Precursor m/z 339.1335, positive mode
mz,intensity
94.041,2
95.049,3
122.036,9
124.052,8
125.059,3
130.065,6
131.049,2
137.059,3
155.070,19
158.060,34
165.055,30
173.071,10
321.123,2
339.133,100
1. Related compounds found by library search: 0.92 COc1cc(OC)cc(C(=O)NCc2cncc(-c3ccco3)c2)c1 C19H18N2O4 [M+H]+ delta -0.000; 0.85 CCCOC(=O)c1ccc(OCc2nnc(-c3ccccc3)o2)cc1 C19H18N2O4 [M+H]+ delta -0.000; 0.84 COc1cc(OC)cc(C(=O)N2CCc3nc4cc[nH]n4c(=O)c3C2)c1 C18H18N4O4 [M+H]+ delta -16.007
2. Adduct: [M+H]+
3. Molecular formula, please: C19H18N2O4
4. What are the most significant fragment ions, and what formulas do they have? 173.071 C10H9N2O+; 165.055 C9H9O3+; 158.060 C10H8NO+; 124.052 C7H8O2+; 122.036 C7H6O2+
5. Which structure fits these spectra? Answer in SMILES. c1(-c2ccc(CNC(=O)c3cc(OC)cc(OC)c3)cn2)ccoc1
6. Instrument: Orbitrap ID-X
7. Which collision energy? merged NCE 20/45/60
